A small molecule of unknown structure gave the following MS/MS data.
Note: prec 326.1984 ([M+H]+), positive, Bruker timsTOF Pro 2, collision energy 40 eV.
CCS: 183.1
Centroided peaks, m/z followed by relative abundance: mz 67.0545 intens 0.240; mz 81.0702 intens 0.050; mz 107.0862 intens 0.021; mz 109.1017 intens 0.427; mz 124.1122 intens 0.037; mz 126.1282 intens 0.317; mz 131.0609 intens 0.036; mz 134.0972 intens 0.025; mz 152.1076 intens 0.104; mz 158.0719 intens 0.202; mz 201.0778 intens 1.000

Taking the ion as [M+H]+, the neutral mass is 326.1984 - 1.0073 = 325.1911 Da.
Of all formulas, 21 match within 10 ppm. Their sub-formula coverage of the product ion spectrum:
C15H24FN5O2 -0.9 ppm, 50%
C10H25ClFN9 +1.8 ppm, 83%
C18H23N5O +2.7 ppm, 98%
C14H28FNO6 +3.3 ppm, 54%
C18H31NS2 +4.1 ppm, 85%
m/z 158.0719 fits C9H8N3+ from C18H23N5O but has no sub-formula in C18H31NS2.
The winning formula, C18H23N5O, shows a +2.7 ppm deviation and RDBE 10.
Peak-by-peak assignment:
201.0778 C10H9N4O+, loss of C8H15N
158.0719 C9H8N3+, loss of C9H16N2O
126.1282 C8H16N+, loss of C10H8N4O
109.1017 C8H13+, loss of C10H11N5O
67.0545 C5H7+, loss of C13H17N5O
Identified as O=C(NCc1cccc(-n2cncn2)c1)N1CCCC2CCCC21 (molecular formula C18H23N5O).
